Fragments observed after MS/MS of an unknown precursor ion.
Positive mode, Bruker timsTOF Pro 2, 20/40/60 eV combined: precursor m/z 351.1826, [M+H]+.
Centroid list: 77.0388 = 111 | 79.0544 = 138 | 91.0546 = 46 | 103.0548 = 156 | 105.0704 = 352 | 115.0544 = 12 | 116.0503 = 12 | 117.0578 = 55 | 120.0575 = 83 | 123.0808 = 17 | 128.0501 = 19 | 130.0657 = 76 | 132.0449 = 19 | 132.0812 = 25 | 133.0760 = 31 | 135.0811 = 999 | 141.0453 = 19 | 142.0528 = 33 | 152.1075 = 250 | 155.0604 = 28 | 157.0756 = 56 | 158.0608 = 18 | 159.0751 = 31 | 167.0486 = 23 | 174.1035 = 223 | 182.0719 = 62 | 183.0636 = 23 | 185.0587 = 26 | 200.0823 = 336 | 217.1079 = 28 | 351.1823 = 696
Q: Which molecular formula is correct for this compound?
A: C20H22N4O2
Q: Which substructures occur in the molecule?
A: methoxy, urea, benzene ring, pyrazole
Q: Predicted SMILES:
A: COc1cccc(CCNC(=O)Nc2nn(C)cc2-c2ccccc2)c1
